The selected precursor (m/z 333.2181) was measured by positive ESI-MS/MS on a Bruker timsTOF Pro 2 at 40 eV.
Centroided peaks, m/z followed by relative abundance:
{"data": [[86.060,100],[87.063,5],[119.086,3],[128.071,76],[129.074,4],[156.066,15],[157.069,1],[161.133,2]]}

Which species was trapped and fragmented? [M+H]+. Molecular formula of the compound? C19H28N2O3. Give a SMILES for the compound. CCc1ccc(C(C)(C)CNC(=O)C2COCCN2C(C)=O)cc1. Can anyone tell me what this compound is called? 4-acetyl-N-[2-(4-ethylphenyl)-2-methylpropyl]morpholine-3-carboxamide.
